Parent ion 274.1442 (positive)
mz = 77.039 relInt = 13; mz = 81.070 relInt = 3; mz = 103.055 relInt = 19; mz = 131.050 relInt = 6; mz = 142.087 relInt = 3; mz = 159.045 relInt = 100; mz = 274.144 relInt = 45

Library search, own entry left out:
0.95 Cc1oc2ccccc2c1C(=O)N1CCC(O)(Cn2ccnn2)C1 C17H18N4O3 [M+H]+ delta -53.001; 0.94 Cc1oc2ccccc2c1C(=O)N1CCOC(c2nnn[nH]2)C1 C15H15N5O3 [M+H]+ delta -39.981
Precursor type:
[M+H]+
Give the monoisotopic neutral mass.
273.1365
Formula:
C16H19NO3
MS2 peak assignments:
159.045 C10H7O2+, 142.087 C7H12NO2+, 131.050 C9H7O+, 103.055 C8H7+, 77.039 C6H5+
How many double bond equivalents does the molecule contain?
8
Does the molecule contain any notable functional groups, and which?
amide, alcohol, benzene ring, pyrrolidine, furan
SMILES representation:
Cc1oc2ccccc2c1C(=O)N1CC(C)C(CO)C1
Instrument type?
Bruker timsTOF Pro 2
Which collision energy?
stepped 20/40/60 eV
CCS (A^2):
162.9
